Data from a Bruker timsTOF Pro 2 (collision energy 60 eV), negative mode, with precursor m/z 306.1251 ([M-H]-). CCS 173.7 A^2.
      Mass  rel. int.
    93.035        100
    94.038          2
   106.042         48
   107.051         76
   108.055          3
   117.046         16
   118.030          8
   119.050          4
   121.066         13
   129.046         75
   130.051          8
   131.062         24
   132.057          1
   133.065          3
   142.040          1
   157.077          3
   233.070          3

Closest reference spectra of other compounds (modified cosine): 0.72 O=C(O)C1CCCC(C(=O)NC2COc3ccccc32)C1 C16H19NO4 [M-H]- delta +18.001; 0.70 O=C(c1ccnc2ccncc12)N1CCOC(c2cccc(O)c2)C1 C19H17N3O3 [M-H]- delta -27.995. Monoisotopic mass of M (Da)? 307.1321. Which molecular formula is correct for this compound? C18H17N3O2. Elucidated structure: CC1Oc2ccccc2C1NC(=O)Cc1c[nH]c2ncccc12.
